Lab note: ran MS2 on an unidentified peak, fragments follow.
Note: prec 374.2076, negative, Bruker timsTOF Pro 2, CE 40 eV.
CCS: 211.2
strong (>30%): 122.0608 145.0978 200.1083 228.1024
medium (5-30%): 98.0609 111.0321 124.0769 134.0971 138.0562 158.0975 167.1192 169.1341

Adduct [M-H]- -> M = 374.2076 + 1.0073 = 375.2149 Da
Neutral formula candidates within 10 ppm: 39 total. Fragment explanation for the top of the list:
C13H26FN9O3 +1.6 ppm, 100%
C20H29N3O4 -2.5 ppm, 100%
C18H28F3N3O2 +4.0 ppm, 89%
C16H25N9O2 +4.7 ppm, 100%
C18H26FN7O -9.1 ppm, 96%
Fragment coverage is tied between C20H29N3O4 and C16H25N9O2; the assignment is C20H29N3O4 (-2.5 ppm, RDBE 8).
Fragment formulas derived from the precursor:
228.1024 C14H14NO2-, loss of C6H14N2O2
200.1083 C13H14NO-, loss of C7H14N2O3
158.0975 C11H12N-, loss of C9H16N2O4
145.0978 C6H13N2O2-, loss of C14H15NO2
122.0608 C7H8NO-, loss of C13H20N2O3
Fragmentation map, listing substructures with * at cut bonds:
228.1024 *C(=O)C1CC(=O)N(c2c(C)cc(C)cc2C)C1
200.1083 *C1CC(=O)N(c2c(C)cc(C)cc2C)C1
145.0978 *N(CCN(C)C)CC(=O)O
What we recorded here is 2-{N-[2-(dimethylamino)ethyl]-1-[5-oxo-1-(2,4,6-trimethylphenyl)pyrrolidin-3-yl]formamido}acetic acid, with formula C20H29N3O4 and SMILES Cc1cc(C)c(N2CC(C(=O)N(CCN(C)C)CC(=O)O)CC2=O)c(C)c1.
